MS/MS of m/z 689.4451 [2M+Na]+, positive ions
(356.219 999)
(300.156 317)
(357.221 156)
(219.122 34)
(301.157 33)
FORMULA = C16H27N7O
GROUPS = methoxy; tertiary amine; piperidine
SMILES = COCc1n[nH]c(C2CCCCN2Cc2ncnn2C(C)(C)C)n1
INSTRUMENT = Bruker timsTOF Pro 2
COLLISION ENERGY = 20/40/60 eV combined
CCS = 255.2
